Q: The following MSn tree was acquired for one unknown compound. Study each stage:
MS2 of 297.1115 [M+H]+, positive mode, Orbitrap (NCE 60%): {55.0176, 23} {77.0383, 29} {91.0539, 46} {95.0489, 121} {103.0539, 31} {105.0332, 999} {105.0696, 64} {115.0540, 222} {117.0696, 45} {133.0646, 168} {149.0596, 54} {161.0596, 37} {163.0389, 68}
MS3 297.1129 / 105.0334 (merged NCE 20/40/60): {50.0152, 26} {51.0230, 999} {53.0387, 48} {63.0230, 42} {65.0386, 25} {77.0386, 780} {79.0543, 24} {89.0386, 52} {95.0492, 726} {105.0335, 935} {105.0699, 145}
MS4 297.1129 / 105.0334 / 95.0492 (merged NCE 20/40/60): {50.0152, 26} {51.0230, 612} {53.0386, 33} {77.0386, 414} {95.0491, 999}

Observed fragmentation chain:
C18H17O4+, minus C11H12O3 gives C7H5O+
Formula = C18H16O4
Name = Dalosirvat
Smiles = c1cccc(C(=O)CCC(=O)c2ccc3c(c2)OCCO3)c1
